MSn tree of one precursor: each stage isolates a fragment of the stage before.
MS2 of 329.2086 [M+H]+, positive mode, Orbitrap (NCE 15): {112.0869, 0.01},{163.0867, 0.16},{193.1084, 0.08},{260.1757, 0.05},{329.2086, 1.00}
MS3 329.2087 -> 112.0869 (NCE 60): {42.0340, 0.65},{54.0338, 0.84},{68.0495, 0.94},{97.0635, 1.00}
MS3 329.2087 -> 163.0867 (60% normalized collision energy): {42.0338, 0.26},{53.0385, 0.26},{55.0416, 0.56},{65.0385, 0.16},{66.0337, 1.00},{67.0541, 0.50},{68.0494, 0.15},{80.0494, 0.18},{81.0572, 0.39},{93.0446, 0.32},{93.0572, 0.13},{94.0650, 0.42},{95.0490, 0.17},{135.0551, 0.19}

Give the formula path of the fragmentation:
C17H25N6O+ -(C12H15N3O)-> C5H10N3+
C17H25N6O+ -(C8H14N4)-> C9H11N2O+
formula: C17H24N6O
smiles: Cn1nc2c(c1C(=O)N1CCCC(Cn3ccnn3)C1)CCCC2
name: 2-methyl-3-{3-[(1H-1,2,3-triazol-1-yl)methyl]piperidine-1-carbonyl}-4,5,6,7-tetrahydro-2H-indazole
